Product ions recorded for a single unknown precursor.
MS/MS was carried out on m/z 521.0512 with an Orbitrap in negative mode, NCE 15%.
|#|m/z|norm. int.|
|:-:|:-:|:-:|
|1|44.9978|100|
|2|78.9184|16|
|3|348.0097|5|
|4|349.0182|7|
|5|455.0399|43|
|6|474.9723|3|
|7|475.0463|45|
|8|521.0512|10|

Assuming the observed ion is [M+HCOO]-, M is 521.0512 - 44.9982 = 476.0530 Da.
Allowing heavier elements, C22H19BrF2N2O3 fits at -3.6 ppm (RDBE 13).
Taking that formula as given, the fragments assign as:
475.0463 C22H18BrF2N2O3-, loss of formic acid from the adduct (CH2O2)
455.0399 C22H17BrFN2O3-, loss of CH3FO2
349.0182 C15H14BrN2O3-, loss of C8H6F2O2
78.9184 Br-, loss of C23H20F2N2O5; bromide
What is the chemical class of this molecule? Benzene and substituted derivatives / Benzoic acids and derivatives
Match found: C22H19BrF2N2O3 / CNC(=O)c1ccc(C)c(-n2c(C)cc(OCc3ccc(F)cc3F)c(Br)c2=O)c1
Some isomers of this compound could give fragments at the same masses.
